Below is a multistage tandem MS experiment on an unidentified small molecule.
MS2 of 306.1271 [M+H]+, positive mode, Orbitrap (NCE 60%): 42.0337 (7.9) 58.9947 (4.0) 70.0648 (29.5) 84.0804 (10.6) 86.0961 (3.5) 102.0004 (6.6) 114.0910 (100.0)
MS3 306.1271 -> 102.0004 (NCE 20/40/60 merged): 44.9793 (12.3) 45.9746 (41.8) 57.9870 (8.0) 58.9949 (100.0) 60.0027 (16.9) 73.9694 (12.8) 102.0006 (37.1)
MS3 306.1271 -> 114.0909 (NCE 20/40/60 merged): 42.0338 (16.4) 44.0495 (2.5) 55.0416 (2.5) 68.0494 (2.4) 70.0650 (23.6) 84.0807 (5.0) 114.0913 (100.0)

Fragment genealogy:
C15H20N3O2S+ -(C9H8N2OS)-> C6H12NO+
Q: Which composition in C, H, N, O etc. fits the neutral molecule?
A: C15H19N3O2S
Q: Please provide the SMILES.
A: Cc1ccc(-c2nnc(SCCN3CCOCC3)o2)cc1
